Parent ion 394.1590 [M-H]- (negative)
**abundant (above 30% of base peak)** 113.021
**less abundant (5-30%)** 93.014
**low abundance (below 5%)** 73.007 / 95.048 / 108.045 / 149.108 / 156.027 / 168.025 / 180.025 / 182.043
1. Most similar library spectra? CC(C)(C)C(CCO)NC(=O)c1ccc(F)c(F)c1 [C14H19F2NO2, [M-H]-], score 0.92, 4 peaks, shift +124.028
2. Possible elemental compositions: C17H26ClN7S (+1.0 ppm), C19H23F2N3O4 (+1.6 ppm), C30H21N (-2.8 ppm), C15H25N9S2 (-2.9 ppm), C14H29F4N3OS2 (-6.4 ppm); 99 CHNOPSFCl formulas within 10 ppm
3. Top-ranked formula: C19H23F2N3O4
4. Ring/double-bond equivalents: 9
5. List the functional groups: carboxylic acid, amide, lactam, tertiary amine, benzene ring, piperazine, aryl fluoride
6. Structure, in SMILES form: O=C(O)CN1CCCCC(N2CCN(C(=O)c3ccc(F)c(F)c3)CC2)C1=O
7. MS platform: Bruker timsTOF Pro 2
8. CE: 60 eV
9. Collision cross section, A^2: 196.2
